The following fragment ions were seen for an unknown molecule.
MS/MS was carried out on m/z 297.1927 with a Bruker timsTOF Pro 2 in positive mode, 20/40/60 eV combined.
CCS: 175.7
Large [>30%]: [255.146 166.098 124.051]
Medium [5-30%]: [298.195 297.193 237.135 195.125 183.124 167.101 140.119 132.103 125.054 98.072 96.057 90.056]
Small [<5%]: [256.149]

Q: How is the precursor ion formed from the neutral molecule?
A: [M+H]+
Q: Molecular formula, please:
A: C14H24N4O3
Q: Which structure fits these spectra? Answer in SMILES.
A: Cc1cc(NC(=O)NCCC(=O)OC(C)C)nn1C(C)C
